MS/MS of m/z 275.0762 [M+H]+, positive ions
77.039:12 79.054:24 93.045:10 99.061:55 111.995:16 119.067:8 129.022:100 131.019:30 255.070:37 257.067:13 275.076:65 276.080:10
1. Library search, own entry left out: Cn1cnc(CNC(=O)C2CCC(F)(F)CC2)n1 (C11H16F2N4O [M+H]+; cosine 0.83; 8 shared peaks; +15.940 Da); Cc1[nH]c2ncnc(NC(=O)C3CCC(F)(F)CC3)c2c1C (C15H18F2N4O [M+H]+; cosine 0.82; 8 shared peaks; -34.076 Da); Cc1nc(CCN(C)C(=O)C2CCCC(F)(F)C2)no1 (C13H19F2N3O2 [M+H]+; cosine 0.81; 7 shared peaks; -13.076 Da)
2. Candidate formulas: C12H13ClF2N2O (+1.7 ppm), C9H13F3O6 (+9.1 ppm), C13H6N8 (-9.6 ppm); 38 CHNOPSFCl formulas within 10 ppm
3. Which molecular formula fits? C12H13ClF2N2O
4. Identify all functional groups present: amide; pyridine; aryl chloride
5. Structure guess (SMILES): c1(NC(=O)C2CCC(F)(F)CC2)ncccc1Cl
6. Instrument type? Bruker timsTOF Pro 2
7. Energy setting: 20/40/60 eV combined
8. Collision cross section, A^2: 158.5
